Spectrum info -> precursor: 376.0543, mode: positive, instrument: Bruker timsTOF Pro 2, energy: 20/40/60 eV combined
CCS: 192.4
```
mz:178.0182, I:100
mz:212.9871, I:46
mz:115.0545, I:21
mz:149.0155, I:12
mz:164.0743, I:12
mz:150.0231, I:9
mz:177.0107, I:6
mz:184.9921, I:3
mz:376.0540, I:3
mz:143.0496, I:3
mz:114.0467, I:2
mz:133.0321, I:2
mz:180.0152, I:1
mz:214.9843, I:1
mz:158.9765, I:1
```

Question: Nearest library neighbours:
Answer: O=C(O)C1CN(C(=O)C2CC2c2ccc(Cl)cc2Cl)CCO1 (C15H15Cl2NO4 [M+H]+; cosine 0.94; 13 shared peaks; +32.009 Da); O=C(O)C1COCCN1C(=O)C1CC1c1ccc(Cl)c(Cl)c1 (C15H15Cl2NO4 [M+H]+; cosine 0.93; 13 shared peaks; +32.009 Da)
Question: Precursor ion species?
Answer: [M+H]+
Question: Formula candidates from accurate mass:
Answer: C16H19Cl2NO3S (+2.0 ppm), C10H11FN7O6P (-5.9 ppm), C12H23ClNO4PS2 (-6.5 ppm); 165 CHNOPSFCl formulas within 10 ppm
Question: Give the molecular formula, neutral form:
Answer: C16H19Cl2NO3S
Question: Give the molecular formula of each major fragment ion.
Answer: 212.9871 C10H7Cl2O+, 184.9921 C9H7Cl2+, 177.0107 C10H6ClO+, 164.0743 C6H14NO2S+, 149.0155 C9H6Cl+, 143.0496 C10H7O+, 115.0545 C9H7+
Question: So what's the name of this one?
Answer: 2-(3,4-dichlorophenyl)-N-(1,1-dioxo-1lambda6-thian-4-yl)-N-methylcyclopropane-1-carboxamide
Question: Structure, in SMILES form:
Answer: CN(C(=O)C1CC1c1ccc(Cl)c(Cl)c1)C1CCS(=O)(=O)CC1
